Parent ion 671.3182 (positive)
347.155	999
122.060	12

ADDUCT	[2M+Na]+
NEUTRAL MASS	324.1649
FORMULA	C17H22F2N2O2
GROUPS	urea; benzene ring; aryl fluoride
SMILES	CC(NC(=O)NC1CC1c1cccc(F)c1F)C1CCOCC1
INSTRUMENT	Bruker timsTOF Pro 2
COLLISION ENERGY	60 eV
CCS	252.0
